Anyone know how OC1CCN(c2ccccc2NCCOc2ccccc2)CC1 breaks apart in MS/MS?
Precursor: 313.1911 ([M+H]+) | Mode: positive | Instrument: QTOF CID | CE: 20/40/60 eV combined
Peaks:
m/z	119.0616	132.0687	133.0769	145.0772	146.0854	147.0925	161.1081	173.1081	192.1264	253.1344	295.1816	313.1933
rel. int.	14	7	17	5	5	10	4	11	5	6	5	100
label	C7H7N2+	C8H8N2+	C8H9N2+	C9H9N2+	C9H10N2+	C9H11N2+	C10H13N2+	C11H13N2+	C11H16N2O+	C16H17N2O+	C19H23N2O+	C19H25N2O2+
CCS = 170.6
